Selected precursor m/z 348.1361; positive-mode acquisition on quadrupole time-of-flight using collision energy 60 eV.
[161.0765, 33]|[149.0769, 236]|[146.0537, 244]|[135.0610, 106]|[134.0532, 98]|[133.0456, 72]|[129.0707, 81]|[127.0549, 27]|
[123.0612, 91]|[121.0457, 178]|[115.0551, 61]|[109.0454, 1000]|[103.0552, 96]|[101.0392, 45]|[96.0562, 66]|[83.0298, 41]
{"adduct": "[M+H]+", "neutral_mass": "347.1281", "formula": "C17H18FN3O4", "fragments": "149.0769 C10H10F+, 121.0457 C8H6F+, 109.0454 C7H6F+", "smiles": "O=C(O)Cn1ccc(NC(=O)C2(c3cccc(F)c3)CCOCC2)n1"}
